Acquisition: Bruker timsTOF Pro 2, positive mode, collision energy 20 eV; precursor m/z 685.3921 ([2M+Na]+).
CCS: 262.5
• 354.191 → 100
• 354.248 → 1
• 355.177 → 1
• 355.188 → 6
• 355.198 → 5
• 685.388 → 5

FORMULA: C17H25N5O2
